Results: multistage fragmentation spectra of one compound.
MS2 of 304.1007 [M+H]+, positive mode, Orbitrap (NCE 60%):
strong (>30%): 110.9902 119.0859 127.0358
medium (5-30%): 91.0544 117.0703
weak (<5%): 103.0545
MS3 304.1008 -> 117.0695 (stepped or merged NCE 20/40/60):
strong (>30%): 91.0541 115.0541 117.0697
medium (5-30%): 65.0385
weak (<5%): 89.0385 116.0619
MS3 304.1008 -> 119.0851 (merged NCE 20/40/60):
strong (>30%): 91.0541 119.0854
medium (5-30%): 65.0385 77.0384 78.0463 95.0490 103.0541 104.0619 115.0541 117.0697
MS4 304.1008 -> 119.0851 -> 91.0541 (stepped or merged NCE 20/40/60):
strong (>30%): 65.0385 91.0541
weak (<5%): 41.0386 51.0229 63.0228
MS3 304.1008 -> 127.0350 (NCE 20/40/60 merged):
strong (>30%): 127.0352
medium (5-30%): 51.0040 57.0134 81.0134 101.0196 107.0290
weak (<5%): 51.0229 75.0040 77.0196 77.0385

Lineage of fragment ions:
C16H18NO3S+ -(C7H9NO3S)-> C9H9+
C16H18NO3S+ -(C7H7NO3S)-> C9H11+ -(C2H4)-> C7H7+
{"formula": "C16H17NO3S", "smiles": "Cc1ccc(C(C)NC(=O)COC(=O)c2cccs2)cc1"}
